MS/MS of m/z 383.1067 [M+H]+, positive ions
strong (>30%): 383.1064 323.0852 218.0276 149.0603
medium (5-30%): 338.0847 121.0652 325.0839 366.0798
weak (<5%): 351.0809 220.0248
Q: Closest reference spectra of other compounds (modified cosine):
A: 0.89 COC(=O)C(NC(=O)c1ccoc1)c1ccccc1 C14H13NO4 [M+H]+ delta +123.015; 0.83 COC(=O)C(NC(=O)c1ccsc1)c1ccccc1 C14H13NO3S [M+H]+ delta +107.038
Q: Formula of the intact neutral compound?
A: C20H18N2O4S
Q: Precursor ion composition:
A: C20H19N2O4S+
Q: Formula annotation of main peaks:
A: 366.0798 C20H16NO4S+; 323.0852 C18H15N2O2S+; 218.0276 C11H8NO2S+; 149.0603 C9H9O2+; 121.0652 C8H9O+
Q: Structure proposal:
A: COC(=O)C(NC(=O)c1csc(-c2ccccc2OC)n1)c1ccccc1
Q: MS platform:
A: Bruker timsTOF Pro 2
Q: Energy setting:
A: 20 eV
Q: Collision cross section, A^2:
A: 194.2
